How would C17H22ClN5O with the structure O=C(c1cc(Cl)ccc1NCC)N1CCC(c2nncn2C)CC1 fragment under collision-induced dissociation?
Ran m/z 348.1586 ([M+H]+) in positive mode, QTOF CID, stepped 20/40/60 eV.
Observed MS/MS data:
> 82.066:4 [C5H8N+]
> 119.073:2 [C8H9N+]
> 128.050:5 [C9H6N+]
> 129.057:4 [C9H7N+]
> 140.027:5 [C7H7ClN+]
> 150.103:5 [C8H12N3+]
> 164.027:100 [C9H7ClN+]
> 165.114:3 [C8H13N4+]
> 167.130:98 [C8H15N4+]
> 182.037:31 [C9H9ClNO+]
> 193.109:5 [C9H13N4O+]
> 348.159:33 [C17H23ClN5O+]
